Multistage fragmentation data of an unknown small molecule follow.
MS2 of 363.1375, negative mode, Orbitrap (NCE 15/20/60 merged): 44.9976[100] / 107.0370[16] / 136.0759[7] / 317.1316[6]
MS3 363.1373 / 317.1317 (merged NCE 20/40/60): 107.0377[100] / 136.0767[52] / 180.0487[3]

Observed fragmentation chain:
C18H23N2O4S-, minus CH2O2 gives C17H21N2O2S-
1. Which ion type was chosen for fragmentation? [M+HCOO]-
2. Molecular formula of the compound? C17H22N2O2S
3. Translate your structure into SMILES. CCOc1ccc(NC(=O)NCC(C)(C)c2ccsc2)cc1
